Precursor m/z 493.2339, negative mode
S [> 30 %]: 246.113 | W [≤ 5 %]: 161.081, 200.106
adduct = [2M-H]-
neutral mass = 247.1208
formula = C14H17NO3
fragments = 246.113 C14H16NO3-
smiles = c1c(C)cc(C)cc1C(=O)N(CC=C)CC(=O)O
name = 2-[1-(3,5-dimethylphenyl)-N-(prop-2-en-1-yl)formamido]acetic acid
instrument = Bruker timsTOF Pro 2
collision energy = 20 eV
ccs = 219.9
